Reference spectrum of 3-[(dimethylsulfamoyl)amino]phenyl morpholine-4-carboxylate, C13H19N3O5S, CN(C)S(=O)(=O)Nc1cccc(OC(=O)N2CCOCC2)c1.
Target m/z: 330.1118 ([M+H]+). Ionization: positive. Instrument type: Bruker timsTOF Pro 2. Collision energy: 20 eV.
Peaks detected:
       MZ   rel_int annotation
  70.0289         2   C3H4NO+
 114.0553       100  C5H8NO2+
 179.0829         3 C9H11N2O2+
 221.0927        49 C11H13N2O3+
 285.0543        38 C11H13N2O5S+
 330.1130        87 C13H20N3O5S+
